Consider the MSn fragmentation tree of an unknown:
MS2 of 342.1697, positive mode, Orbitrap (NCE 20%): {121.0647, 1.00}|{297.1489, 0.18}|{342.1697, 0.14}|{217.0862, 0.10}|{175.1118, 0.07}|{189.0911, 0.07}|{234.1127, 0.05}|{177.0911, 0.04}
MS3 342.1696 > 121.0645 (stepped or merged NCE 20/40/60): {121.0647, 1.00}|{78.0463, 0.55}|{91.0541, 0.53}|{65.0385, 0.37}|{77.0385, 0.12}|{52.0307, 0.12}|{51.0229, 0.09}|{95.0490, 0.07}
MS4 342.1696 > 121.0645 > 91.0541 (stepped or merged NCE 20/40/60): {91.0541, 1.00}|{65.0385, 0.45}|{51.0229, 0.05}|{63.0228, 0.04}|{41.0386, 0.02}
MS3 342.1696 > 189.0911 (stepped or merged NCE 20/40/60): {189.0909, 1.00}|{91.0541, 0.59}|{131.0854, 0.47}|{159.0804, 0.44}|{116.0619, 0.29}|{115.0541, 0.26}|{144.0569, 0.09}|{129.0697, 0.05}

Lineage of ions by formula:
C20H24NO4+ -(C12H15NO3)-> C8H9O+ -(CH2O)-> C7H7+
C20H24NO4+ -(C8H11NO2)-> C12H13O2+
Adduct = [M+H]+
Formula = C20H23NO4
Smiles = c1ccc(OCC(=O)NCc2cccc(OC)c2)c2c1CC(C)(C)O2
Name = 2-[(2,2-dimethyl-2,3-dihydro-1-benzofuran-7-yl)oxy]-N-[(3-methoxyphenyl)methyl]acetamide
